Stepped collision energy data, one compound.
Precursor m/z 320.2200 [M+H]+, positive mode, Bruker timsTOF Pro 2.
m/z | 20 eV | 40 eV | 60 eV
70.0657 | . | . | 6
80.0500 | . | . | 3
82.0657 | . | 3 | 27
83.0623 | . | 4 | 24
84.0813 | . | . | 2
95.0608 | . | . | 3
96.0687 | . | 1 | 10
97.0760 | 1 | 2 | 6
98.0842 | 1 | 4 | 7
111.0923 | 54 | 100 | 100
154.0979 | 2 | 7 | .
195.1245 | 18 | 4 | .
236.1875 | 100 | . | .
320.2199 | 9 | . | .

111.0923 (C6H11N2+) becomes the base peak at high energy, while 236.1875 (C12H22N5+) holds that role at low energy.
1. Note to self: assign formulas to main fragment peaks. 236.1875 C12H22N5+; 195.1245 C9H15N4O+; 111.0923 C6H11N2+; 83.0623 C4H7N2+; 82.0657 C5H8N+
2. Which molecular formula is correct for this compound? C15H25N7O
3. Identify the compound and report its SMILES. Cc1noc(C2CN(Cc3ncnn3CC(C)C)CCN2C)n1
